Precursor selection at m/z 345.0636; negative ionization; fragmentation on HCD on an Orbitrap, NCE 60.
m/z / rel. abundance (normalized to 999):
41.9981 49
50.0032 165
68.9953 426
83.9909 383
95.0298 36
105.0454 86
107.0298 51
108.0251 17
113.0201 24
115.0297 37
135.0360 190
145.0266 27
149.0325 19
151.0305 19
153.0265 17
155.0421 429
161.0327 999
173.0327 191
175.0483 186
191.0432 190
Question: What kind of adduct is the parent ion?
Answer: [M-H]-
Question: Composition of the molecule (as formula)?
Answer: C13H13F3N4O2S
Question: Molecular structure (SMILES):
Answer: O=C(Cn1nc(C(F)(F)F)c2c1CCOC2)NCc1nccs1
